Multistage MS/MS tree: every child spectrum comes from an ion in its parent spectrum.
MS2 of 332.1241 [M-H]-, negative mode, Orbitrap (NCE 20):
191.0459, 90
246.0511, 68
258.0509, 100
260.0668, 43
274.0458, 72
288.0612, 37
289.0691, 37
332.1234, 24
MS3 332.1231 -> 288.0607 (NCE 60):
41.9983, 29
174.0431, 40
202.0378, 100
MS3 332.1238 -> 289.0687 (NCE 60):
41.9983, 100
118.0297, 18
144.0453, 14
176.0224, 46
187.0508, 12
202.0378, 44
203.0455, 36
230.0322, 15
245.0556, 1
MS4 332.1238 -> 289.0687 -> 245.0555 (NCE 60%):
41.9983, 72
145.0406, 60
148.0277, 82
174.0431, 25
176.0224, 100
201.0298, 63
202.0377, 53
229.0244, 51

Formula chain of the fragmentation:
C16H18N3O5- -(C3H8)-> C13H10N3O5-
C16H18N3O5- -(C3H7)-> C13H11N3O5- -(CH2NO)-> C12H9N2O4-
Empirical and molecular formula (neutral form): C16H19N3O5. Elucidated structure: COC1=Cc2c(nc3n(c2=O)C(C)C(=O)NC3(O)C(C)C)OC=C1.
